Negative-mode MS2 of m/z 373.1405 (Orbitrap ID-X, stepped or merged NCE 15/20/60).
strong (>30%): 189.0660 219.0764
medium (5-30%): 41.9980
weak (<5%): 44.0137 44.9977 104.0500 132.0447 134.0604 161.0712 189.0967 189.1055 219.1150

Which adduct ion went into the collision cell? [M+HCOO]-. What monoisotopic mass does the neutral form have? 328.1423. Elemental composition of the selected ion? C19H21N2O6-. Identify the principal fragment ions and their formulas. 219.0764 C11H11N2O3-; 44.9977 CHO2-; 41.9980 CNO-. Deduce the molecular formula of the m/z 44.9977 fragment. CHO2-. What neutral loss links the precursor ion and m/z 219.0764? C8H10O3. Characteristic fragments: 41.9980 = cyanate. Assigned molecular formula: C18H20N2O4. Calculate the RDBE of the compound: 10. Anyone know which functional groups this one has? amide, alcohol, carbamate, benzene ring. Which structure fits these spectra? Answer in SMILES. c1ccccc1COC(=O)NC(CO)C(=O)NCc1ccccc1.
